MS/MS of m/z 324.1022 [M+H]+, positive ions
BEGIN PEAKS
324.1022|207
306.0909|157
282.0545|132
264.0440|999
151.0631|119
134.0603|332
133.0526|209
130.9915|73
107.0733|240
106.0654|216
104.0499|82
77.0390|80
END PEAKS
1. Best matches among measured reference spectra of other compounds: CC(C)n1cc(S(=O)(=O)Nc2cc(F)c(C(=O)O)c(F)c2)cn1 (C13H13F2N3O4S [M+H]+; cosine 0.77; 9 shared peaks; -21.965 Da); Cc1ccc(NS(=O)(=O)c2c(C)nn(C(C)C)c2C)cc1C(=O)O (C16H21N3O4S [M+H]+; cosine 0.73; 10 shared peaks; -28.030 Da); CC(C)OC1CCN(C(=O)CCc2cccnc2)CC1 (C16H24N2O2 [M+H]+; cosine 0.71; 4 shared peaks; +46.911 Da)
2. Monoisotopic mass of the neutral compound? 323.0940
3. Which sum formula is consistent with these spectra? C14H17N3O4S
4. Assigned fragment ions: 264.0440 C11H10N3O3S+, 134.0603 C8H8NO+, 133.0526 C8H7NO+, 107.0733 C7H9N+, 106.0654 C7H8N+
5. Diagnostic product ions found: 77.0390 = phenyl
6. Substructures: carboxylic acid; aniline nitrogen; sulfonamide; benzene ring; pyrazole
7. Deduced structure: Cc1cc(NS(=O)(=O)c2cnn(C(C)C)c2)ccc1C(=O)O
8. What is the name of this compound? 2-methyl-4-[1-(propan-2-yl)-1H-pyrazole-4-sulfonamido]benzoic acid
9. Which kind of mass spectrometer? Bruker timsTOF Pro 2
10. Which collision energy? stepped 20/40/60 eV
11. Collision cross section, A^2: 177.8
